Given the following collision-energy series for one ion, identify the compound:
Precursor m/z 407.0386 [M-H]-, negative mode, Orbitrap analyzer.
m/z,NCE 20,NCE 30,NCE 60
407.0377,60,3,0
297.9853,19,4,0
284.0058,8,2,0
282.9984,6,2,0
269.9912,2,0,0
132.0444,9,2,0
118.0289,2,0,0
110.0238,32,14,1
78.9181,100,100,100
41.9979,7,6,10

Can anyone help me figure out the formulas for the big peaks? 110.0238 C5H4NO2-; 78.9181 Br-. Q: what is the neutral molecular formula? C21H17BrN2O2. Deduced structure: c12ccccc1[nH]cc2C(CNC(=O)c1ccco1)c1ccc(Br)cc1.
